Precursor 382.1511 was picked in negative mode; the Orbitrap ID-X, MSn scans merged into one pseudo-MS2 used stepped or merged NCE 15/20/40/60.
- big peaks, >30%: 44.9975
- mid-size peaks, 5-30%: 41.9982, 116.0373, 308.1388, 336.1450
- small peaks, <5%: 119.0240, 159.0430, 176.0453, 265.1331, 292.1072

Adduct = [M+HCOO]-
Formula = C18H19N5O2
Diagnostic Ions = 41.9982 = cyanate
Groups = amide; benzene ring
Smiles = CC(C)(C)c1ccc(Oc2nnnn2-c2ccc(C(N)=O)cc2)cc1
Name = 4-[5-(4-tert-butylphenoxy)-1H-tetraazol-1-yl]benzamide
